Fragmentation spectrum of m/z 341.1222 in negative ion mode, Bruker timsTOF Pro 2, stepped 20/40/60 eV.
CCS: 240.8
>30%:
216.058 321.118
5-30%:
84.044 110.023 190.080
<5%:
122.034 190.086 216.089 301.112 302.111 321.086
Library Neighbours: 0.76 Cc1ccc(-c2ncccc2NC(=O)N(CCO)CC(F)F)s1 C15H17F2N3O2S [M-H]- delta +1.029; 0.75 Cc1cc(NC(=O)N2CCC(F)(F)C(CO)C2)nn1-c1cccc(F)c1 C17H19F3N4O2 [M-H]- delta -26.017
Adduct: [M-H]-
Candidate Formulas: C13H28ClN2O2PS (-0.8 ppm), C15H17F3N4O2 (-2.6 ppm), C15H29Cl2O2P (+3.7 ppm), C14H23N4O2PS (+4.5 ppm); 73 CHNOPSFCl formulas within 10 ppm
Formula: C15H17F3N4O2
Fragments: 321.118 C15H15F2N4O2-; 301.112 C15H14FN4O2-; 216.058 C11H7FN3O-; 84.044 C4H6NO-
Neutral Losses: FH (hydrogen fluoride) to 321.118
Smiles: Cc1cc(NC(=O)N(CCO)CC(F)F)nn1-c1cccc(F)c1
Name: 3-(2,2-difluoroethyl)-1-[1-(3-fluorophenyl)-5-methyl-1H-pyrazol-3-yl]-3-(2-hydroxyethyl)urea
